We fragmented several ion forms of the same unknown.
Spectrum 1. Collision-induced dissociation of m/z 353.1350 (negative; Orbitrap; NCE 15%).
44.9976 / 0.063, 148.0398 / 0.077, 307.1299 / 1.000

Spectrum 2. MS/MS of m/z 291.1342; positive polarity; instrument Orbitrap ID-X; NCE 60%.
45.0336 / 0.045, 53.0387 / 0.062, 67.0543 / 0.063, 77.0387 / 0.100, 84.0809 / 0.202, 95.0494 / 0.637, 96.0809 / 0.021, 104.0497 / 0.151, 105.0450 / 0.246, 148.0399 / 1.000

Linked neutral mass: 308.1368 from 353.1350 as [M+HCOO]-; 308.1375 from 291.1342 as [M+H-H2O]+
Empirical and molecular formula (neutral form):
C15H20N2O5
Exercise: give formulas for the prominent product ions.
from the [M+H-H2O]+ precursor, 148.0399 C8H6NO2+, 104.0497 C7H6N+, 95.0494 C6H7O+, 84.0809 C5H10N+, 77.0387 C6H5+
Proposed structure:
COCCC(C)(O)CNC(=O)Cn1c(=O)oc2ccccc21
